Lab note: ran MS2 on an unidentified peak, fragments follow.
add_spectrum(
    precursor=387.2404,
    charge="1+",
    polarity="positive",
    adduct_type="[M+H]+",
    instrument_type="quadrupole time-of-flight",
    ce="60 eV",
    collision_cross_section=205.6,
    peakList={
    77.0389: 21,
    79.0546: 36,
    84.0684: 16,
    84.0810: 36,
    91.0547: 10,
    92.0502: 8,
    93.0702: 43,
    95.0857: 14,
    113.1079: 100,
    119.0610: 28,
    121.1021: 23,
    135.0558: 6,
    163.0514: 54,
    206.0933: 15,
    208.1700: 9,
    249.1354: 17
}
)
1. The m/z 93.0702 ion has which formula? C7H9+
2. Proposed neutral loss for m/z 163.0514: C13H24N2O
3. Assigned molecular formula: C21H30N4O3
4. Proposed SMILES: C(CC1CCCCC1)C(=O)N1CCN(CCn2c(=O)oc3cccnc32)CC1
